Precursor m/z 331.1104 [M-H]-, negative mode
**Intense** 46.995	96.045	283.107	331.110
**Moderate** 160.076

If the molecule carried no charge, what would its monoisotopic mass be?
332.1195
Neutral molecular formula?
C17H20N2O3S
Write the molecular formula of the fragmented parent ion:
C17H19N2O3S-
Top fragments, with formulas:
283.107 C16H15N2O3-, 96.045 C5H6NO-, 46.995 CH3S-
Moieties:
amide; thioether; benzene ring; furan
Report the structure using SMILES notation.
c1ccccc1C(=O)NC(CCSC)C(=O)NCc1ccco1
Chemical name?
N-[1-{[(2-furylmethyl)amino]carbonyl}-3-(methylsulfanyl)propyl]benzamide
MS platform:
Orbitrap ID-X
Which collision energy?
20% (normalized)
